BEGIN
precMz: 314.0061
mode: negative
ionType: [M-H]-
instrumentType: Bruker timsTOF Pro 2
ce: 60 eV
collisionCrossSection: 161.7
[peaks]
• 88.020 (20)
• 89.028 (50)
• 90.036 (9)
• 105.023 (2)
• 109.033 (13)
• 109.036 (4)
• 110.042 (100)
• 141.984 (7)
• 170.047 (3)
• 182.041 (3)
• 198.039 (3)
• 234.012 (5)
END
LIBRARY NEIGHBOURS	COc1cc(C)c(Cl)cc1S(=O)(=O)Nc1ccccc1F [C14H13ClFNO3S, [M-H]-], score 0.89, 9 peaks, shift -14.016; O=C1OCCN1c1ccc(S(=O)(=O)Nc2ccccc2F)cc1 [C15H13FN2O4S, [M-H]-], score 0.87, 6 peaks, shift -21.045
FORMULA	C13H11ClFNO3S
FRAGMENTS	110.042 C6H5FN-
SMILES	COc1ccc(Cl)cc1S(=O)(=O)Nc1ccccc1F
